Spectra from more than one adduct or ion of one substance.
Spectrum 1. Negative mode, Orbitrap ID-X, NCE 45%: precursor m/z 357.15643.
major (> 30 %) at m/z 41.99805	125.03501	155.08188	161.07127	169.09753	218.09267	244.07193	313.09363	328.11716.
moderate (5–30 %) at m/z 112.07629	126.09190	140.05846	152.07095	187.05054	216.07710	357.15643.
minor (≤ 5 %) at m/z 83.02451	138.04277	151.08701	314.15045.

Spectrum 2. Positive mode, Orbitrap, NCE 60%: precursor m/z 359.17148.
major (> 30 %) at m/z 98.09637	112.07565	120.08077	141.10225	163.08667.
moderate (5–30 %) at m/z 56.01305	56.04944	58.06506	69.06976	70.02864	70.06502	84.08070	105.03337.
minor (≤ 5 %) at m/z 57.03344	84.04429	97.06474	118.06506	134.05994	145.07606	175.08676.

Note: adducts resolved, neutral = 358.1637 from 357.15643 as [M-H]-, 358.1642 from 359.17148 as [M+H]+.
Q: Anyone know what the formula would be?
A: C18H22N4O4
Q: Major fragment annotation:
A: from the [M+H]+ precursor, 163.08667 C9H11N2O+; 141.10225 C7H13N2O+; 120.08077 C8H10N+; 112.07565 C6H10NO+; 98.09637 C6H12N+
Q: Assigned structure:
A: CCC1(CC)NC(=O)N(CC(=O)Nc2ccc3c(c2)C(=O)NCC3)C1=O
